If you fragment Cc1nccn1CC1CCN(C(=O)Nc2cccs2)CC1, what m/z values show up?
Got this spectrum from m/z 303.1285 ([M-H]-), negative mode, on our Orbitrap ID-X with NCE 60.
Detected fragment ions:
# Abundant [over 30%]
81.0455,96.9989
# Less abundant [5 to 30%]
50.0033,80.9802,95.9911,123.9861
# Low abundance [up to 5%]
41.9982,64.0190
